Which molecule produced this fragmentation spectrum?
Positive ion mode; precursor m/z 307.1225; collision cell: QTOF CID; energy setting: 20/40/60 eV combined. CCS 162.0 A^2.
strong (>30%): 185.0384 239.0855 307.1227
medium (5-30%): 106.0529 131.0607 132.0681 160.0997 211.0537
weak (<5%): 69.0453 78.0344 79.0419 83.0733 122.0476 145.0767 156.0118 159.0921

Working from [M+H]+: M = 307.1225 - 1.0073 = 306.1152 Da.
Elemental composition C14H18N4O2S (+0.6 ppm, RDBE 8), picked from 43 formulas within 10 ppm.
Peak-by-peak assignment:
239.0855 C11H15N2O2S+, loss of C3H4N2
211.0537 C9H11N2O2S+, loss of C5H8N2
185.0384 C7H9N2O2S+, loss of C7H10N2
160.0997 C10H12N2+, loss of C4H7N2O2S
132.0681 C8H8N2+, loss of C6H11N2O2S
131.0607 C8H7N2+, loss of C6H12N2O2S
106.0529 C6H6N2+, loss of C8H13N2O2S
78.0344 C5H4N+, loss of C9H15N3O2S
Substructure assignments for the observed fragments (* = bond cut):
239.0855 *C1CCN(c2ccc(S(C)(=O)=O)cn2)CC1
160.0997 *c1ccc(N2CCC(*)CC2)nc1
78.0344 *c1ccc(*)nc1
Assigned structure CS(=O)(=O)c1ccc(N2CCC(n3ccnc3)CC2)nc1; molecular formula C14H18N4O2S.
